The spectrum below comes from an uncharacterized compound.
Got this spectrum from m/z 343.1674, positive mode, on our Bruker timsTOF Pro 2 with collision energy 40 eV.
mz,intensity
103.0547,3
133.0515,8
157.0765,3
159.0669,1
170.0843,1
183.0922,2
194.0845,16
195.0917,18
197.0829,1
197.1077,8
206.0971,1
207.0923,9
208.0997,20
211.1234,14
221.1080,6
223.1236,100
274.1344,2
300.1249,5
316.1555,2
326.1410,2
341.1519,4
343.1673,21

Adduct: [M+H]+
Neutral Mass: 342.1593
Precursor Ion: C20H19N6+
Fragments: 223.1236 C15H15N2+, 211.1234 C14H15N2+, 208.0997 C14H12N2+, 207.0923 C14H11N2+, 197.1077 C13H13N2+, 195.0917 C13H11N2+, 194.0845 C13H10N2+, 133.0515 C6H5N4+
Formula: C20H18N6
Rdbe: 15
Groups: aniline nitrogen; nitrile; benzene ring; piperidine; pyrimidine
Smiles: N#Cc1nccc(N2CCC(c3nccc(-c4ccccc4)n3)CC2)n1
Name: 4-[4-(4-phenylpyrimidin-2-yl)piperidin-1-yl]pyrimidine-2-carbonitrile
